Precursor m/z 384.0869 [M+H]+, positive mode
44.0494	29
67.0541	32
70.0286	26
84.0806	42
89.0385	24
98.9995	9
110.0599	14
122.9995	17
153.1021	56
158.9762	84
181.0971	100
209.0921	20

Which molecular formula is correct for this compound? C17H19Cl2N3O3
Top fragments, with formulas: 181.0971 C9H13N2O2+; 158.9762 C7H5Cl2+; 153.1021 C8H13N2O+
Precursor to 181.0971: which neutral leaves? C8H7Cl2NO
Structure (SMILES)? CC(C(=O)NCc1ccc(Cl)cc1Cl)N1C(=O)NC2(CCCC2)C1=O
MS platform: Orbitrap ID-X, MSn scans merged into one pseudo-MS2
Collision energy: merged NCE 20/30/40/60
